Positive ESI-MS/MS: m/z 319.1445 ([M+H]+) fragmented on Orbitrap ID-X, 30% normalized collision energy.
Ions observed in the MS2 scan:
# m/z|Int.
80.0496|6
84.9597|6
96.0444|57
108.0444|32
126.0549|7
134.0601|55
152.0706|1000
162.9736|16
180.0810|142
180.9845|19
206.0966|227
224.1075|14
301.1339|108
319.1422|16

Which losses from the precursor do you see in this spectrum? H2O (water) to 301.1339
Top-ranked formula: C20H18N2O2
Hydrogen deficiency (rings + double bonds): 13
In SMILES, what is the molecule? OC(COc1ccccn1)Cn1c2ccccc2c2ccccc21
